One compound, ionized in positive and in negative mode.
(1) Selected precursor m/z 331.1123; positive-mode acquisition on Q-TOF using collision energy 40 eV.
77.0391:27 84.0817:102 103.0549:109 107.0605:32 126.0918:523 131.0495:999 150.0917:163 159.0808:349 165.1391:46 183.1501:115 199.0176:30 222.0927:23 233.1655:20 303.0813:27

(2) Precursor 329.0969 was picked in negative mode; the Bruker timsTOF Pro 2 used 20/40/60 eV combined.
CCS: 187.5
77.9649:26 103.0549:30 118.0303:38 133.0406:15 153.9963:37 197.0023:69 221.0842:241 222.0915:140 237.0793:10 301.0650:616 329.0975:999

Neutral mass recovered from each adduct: 330.1050 from 331.1123 as [M+H]+, 330.1042 from 329.0969 as [M-H]-.
{"formula": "C17H18N2O3S", "fragments": "from the [M+H]+ precursor, 159.0808 C11H11O+, 131.0495 C9H7O+, 103.0549 C8H7+", "smiles": "NS(=O)(=O)c1ccc(NC(=O)c2ccc(C3CCC3)cc2)cc1", "name": "4-cyclobutyl-N-(4-sulfamoylphenyl)benzamide"}
